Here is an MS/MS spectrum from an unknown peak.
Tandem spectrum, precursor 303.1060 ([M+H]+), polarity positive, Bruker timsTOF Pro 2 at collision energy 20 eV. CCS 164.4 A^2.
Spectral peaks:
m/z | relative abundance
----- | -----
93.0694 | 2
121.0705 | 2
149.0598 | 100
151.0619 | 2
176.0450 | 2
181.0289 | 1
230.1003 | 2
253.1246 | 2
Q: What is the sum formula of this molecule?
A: C17H18O3S
Q: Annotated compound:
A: 5-{[(2-methylphenyl)methanesulfinyl]methyl}-2,3-dihydro-1,4-benzodioxine
Q: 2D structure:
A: Cc1ccccc1CS(=O)Cc1cccc2c1OCCO2
